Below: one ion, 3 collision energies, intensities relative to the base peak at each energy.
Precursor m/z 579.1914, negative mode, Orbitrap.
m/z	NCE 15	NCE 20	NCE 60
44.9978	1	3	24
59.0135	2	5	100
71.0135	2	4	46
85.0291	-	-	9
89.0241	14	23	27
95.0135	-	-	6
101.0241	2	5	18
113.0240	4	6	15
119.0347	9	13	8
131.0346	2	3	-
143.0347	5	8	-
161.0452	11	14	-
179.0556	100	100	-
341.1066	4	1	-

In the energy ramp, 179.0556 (C6H11O6-) starts as the base peak and 59.0135 (C2H3O2-) ends as it.
Q: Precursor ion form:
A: [M+HCOO]-
Q: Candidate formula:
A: C23H34O14
Q: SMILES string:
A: C1(O)C(CO)OC(OCC=Cc2cc(OC)c(OC3OC(CO)C(O)C(O)C3O)c(OC)c2)C(O)C1O
Q: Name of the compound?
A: Isosyringinoside
